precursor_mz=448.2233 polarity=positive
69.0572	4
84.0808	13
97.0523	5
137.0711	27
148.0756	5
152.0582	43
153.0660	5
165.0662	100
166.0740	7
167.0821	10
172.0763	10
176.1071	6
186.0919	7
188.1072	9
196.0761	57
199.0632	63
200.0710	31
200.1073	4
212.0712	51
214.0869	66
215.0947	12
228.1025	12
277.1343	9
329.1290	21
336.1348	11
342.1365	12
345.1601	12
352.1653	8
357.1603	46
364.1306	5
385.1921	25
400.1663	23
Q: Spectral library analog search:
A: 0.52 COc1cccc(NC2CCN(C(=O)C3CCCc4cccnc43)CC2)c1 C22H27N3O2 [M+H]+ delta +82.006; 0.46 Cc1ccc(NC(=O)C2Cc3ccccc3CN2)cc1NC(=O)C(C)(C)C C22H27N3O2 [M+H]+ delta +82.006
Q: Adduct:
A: [M+H]+
Q: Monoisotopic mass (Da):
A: 447.2158
Q: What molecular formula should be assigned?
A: C26H29N3O4
Q: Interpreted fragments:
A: 214.0869 C13H12NO2+, 212.0712 C13H10NO2+, 199.0632 C12H9NO2+, 196.0761 C13H10NO+, 165.0662 C8H9N2O2+
Q: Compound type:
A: Benzopyrans / 1-benzopyrans
Q: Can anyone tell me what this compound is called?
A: Taichunamide H
Q: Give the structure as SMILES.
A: CC1(C)C=Cc2c(ccc3c2N=C2C3(O)CC34NC(=O)C5(CCCN5C3=O)CC4C2(C)C)O1
Q: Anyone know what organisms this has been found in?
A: Aspergillus versicolor
Q: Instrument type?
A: Orbitrap ID-X
Q: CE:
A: NCE 60%
